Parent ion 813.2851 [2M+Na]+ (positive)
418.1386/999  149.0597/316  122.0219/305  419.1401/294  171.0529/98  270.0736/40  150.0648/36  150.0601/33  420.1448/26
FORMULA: C21H21N3O5
FRAGMENTS: 171.0529 C8H8N2NaO+; 149.0597 C9H9O2+
SMILES: COc1ccc(-c2noc(CCC(=O)NC(C)c3ccc4c(c3)OCO4)n2)cc1
NAME: N-[1-(1,3-dioxaindan-5-yl)ethyl]-3-[3-(4-methoxyphenyl)-1,2,4-oxadiazol-5-yl]propanamide
INSTRUMENT: Bruker timsTOF Pro 2
COLLISION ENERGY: 60 eV
CCS: 265.4
